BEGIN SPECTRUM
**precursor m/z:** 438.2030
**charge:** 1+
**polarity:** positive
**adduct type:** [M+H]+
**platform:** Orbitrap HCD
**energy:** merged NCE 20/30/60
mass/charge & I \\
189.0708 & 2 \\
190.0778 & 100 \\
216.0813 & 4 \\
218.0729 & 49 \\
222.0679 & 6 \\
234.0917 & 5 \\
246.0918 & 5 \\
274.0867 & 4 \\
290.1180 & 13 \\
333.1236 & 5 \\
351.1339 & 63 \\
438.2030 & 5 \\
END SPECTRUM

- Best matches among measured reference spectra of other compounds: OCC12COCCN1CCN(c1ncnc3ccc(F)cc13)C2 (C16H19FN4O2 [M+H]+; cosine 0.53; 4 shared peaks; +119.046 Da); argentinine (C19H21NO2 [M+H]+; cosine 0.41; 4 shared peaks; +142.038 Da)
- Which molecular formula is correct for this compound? C24H27N3O5
- Best-matching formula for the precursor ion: C24H28N3O5+
- Molecule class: Benzoic acids and derivatives
- Identify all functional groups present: amide; alcohol; tertiary amine; benzene ring; morpholine; alkyne
- Output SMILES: c1cc(C#Cc2ccc(CN3CCOCC3)cc2)ccc1C(=O)NC(C(=O)NO)C(C)O
